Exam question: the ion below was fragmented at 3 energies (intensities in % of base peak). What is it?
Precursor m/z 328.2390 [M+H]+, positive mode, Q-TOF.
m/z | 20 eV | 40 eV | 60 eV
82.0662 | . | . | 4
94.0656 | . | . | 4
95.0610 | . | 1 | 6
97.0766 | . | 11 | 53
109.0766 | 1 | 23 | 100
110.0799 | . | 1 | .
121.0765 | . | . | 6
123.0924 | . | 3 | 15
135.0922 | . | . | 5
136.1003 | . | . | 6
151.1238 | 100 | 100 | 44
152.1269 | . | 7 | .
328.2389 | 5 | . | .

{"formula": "C20H29N3O", "name": "3-[(3-tert-butyl-1-methyl-1H-pyrazol-4-yl)methyl]-6-methoxy-2,3,4,5-tetrahydro-1H-3-benzazepine", "smiles": "C1Cc2cccc(OC)c2CCN1Cc1cn(C)nc1C(C)(C)C"}
